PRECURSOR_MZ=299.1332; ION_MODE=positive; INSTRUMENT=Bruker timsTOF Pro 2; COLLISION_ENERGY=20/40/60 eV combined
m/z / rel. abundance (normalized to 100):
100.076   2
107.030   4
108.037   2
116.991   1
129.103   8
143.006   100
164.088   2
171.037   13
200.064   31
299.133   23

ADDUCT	[M+H]+
FORMULA	C15H20ClFN2O
SMILES	CC(Cc1ccc(F)cc1Cl)NCC(=O)NCC1CC1
